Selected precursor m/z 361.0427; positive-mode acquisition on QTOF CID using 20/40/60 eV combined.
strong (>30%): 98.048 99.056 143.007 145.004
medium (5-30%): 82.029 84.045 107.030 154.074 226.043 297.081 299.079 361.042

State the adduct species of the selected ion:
[M+H]+
Which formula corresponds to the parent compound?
C14H14ClFN2O4S
Elucidated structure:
Cc1cc(NC(=O)C(C)S(=O)(=O)Cc2c(F)cccc2Cl)on1
